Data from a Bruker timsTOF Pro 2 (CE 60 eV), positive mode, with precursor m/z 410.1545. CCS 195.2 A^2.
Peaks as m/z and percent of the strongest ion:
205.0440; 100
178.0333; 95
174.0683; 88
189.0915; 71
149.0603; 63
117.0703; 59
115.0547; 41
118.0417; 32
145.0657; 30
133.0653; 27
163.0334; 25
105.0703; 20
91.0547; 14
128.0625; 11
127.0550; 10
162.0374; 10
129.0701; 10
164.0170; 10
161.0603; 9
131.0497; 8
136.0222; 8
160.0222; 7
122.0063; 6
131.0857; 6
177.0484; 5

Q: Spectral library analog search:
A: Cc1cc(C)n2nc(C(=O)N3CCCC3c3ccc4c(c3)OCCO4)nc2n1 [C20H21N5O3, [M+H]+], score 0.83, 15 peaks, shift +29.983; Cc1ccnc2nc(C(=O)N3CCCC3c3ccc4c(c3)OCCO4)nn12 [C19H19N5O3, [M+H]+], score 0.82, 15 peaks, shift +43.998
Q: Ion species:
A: [M+H]+
Q: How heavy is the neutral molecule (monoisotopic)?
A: 409.1460
Q: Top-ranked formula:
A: C22H23N3O3S
Q: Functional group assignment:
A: tertiary amine; benzene ring; pyrrolidine; thiophene; pyrimidine
Q: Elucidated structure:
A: O=c1[nH]c(CN2CCCC2c2ccc3c(c2)OCCO3)nc2sc3c(c12)CCC3
